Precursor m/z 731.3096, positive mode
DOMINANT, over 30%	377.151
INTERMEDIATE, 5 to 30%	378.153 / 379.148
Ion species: [2M+Na]+. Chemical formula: C17H26N2O4S. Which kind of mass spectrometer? Bruker timsTOF Pro 2. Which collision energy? 20/40/60 eV combined. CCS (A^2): 262.4.
